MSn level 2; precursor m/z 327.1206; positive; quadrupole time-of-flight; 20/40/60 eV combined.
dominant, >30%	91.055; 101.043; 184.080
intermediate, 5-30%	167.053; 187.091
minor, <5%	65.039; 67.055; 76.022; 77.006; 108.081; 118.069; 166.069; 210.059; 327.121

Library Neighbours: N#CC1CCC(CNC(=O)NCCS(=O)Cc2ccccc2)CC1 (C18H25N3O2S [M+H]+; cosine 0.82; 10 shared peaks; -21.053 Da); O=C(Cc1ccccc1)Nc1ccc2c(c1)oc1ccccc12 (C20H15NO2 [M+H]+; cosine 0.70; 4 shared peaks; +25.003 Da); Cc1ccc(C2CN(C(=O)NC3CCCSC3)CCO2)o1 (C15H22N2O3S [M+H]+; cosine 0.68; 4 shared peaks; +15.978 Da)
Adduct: [M+H]+
Neutral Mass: 326.1123
Formula: C15H22N2O2S2
Precursor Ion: C15H23N2O2S2+
Fragments: 184.080 C9H14NOS+, 101.043 C5H9S+, 91.055 C7H7+
Smiles: O=C(NCCS(=O)Cc1ccccc1)NC1CCCSC1
